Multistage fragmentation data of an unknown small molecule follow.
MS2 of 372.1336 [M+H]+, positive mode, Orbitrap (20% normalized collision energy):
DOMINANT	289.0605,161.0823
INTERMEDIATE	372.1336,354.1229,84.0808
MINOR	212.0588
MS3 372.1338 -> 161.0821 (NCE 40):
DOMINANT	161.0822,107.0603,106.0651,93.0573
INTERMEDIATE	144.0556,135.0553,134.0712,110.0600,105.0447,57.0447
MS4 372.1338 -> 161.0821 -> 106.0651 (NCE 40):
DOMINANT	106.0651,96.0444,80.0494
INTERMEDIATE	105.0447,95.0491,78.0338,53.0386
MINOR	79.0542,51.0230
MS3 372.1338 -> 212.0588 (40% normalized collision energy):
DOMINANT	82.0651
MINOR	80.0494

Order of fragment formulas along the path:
C17H19ClN7O+ -(C9H10ClN3O)-> C8H9N4+ -(CHN3)-> C7H8N+
C17H19ClN7O+ -(C8H8N4)-> C9H11ClN3O+
Question: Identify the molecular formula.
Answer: C17H18ClN7O
Question: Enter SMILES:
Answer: O=C(Nc1cn[nH]c1-c1ccccn1)c1nn(C2CCNCC2)cc1Cl
